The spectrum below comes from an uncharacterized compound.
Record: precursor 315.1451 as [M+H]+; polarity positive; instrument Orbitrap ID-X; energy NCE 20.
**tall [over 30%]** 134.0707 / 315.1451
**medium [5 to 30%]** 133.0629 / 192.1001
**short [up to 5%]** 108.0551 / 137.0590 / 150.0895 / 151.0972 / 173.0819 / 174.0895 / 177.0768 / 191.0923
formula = C16H18N4O3
groups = amide, methoxy, aniline nitrogen, benzene ring
smiles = COc1ccccc1OCC(=O)NC1CN(c2cnccn2)C1
